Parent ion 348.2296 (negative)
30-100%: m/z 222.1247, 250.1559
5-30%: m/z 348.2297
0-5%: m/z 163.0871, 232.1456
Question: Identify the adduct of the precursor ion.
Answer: [M-H]-
Question: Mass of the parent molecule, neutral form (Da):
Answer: 349.2365
Question: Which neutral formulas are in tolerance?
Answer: C19H31N3O3 (+1.0 ppm), C16H32FN3O4 (-2.3 ppm), C16H35N3O3S (-8.7 ppm), C15H35N5S2 (+10.0 ppm); 17 CHNOPSFCl formulas within 10 ppm
Question: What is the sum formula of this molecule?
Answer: C19H31N3O3
Question: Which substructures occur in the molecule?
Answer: amide, alcohol, imidazole
Question: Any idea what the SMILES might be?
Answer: CCn1ccnc1C(NC(=O)CC1(O)CCCCC1)C1CCOCC1
Question: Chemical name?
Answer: N-[(1-ethyl-1H-imidazol-2-yl)(oxan-4-yl)methyl]-2-(1-hydroxycyclohexyl)acetamide
Question: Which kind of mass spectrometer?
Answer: Bruker timsTOF Pro 2
Question: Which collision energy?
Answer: 20 eV
Question: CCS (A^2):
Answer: 196.3
